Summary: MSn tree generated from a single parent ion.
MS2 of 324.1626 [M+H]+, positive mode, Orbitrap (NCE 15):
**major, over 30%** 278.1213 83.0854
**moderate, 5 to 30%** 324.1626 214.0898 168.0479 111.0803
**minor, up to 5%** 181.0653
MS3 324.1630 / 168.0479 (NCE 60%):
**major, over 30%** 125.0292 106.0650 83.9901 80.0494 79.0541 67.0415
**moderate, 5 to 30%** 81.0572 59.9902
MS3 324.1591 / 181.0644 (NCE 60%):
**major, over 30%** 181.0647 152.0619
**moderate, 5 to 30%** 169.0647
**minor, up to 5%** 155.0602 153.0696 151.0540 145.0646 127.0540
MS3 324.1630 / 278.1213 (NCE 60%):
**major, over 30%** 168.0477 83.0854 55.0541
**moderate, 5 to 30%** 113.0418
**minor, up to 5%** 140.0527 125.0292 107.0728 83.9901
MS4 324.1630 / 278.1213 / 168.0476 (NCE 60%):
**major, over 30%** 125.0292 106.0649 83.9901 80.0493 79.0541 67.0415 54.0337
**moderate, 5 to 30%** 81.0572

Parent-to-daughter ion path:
C17H26NO3S+, minus C9H16O2 gives C8H10NOS+
C17H26NO3S+, minus C2H6O gives C15H20NO2S+, minus C7H10O gives C8H10NOS+
1. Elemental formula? C17H25NO3S
2. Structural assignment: CCOC(=O)c1cc(C(C)C)sc1NC(=O)C1CCCCC1
